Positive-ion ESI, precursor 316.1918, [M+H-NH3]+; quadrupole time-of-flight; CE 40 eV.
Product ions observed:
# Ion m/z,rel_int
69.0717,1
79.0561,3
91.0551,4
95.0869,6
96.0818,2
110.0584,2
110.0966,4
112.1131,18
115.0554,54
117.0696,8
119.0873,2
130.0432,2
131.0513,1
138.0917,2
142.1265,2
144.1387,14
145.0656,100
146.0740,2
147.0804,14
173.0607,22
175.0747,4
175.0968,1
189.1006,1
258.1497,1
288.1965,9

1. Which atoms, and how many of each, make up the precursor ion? C19H26NO3+
2. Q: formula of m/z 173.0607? C11H9O2+
3. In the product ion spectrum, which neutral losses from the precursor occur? CO (carbon monoxide) to 288.1965
4. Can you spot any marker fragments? 91.0551 = benzyl/tropylium
5. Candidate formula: C19H28N2O3
6. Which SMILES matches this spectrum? COCCC1CCN(C(=O)C2(N)CCc3c(OC)cccc32)CC1
